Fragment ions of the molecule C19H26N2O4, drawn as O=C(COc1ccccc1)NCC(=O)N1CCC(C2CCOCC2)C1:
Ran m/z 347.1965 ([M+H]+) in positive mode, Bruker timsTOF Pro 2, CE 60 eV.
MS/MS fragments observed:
strong (>30%): 77.0387 [C6H5+] 79.0544 [C6H7+] 107.0495 [C7H7O+] 156.1385 [C9H18NO+]
medium (5-30%): 81.0701 [C6H9+] 95.0853 [C7H11+] 154.1225 [C9H16NO+] 168.1386 [C10H18NO+]
CCS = 193.6
